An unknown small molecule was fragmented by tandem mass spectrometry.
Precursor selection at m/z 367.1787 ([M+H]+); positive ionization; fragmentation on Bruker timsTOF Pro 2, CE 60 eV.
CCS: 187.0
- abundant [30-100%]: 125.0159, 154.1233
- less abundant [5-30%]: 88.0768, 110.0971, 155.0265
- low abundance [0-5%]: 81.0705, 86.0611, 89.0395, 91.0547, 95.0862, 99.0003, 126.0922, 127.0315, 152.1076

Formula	C19H27ClN2O3
Smiles	COc1cccc(Cl)c1CNC(=O)CC1(N2CCOCC2)CCCC1
Name	N-[(2-chloro-6-methoxyphenyl)methyl]-2-[1-(morpholin-4-yl)cyclopentyl]acetamide
